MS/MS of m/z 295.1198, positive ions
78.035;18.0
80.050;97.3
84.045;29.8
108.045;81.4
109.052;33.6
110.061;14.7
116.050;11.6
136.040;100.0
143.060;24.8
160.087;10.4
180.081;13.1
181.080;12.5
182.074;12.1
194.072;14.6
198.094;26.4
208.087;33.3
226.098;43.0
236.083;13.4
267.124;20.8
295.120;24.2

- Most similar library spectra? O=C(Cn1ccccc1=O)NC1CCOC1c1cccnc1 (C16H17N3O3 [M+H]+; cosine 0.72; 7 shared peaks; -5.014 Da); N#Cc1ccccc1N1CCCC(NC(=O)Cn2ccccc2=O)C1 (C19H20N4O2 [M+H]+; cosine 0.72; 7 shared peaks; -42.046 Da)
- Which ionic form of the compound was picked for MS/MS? [M+H]+
- Formula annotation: C16H14N4O2
- Proposed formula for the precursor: C16H15N4O2+
- Give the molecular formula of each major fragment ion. 267.124 C15H15N4O+; 160.087 C9H10N3+; 143.060 C9H7N2+; 136.040 C7H6NO2+; 110.061 C6H8NO+; 108.045 C6H6NO+; 80.050 C5H6N+; 78.035 C5H4N+
- Does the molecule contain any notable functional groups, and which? amide, benzene ring, pyridine, pyrazole
- Annotated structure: c1cc(NC(=O)c2ccn(C)c(=O)c2)cc(-c2ccn[nH]2)c1
- Which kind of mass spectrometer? Bruker timsTOF Pro 2
- CE: 40 eV
- Collision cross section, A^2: 162.3
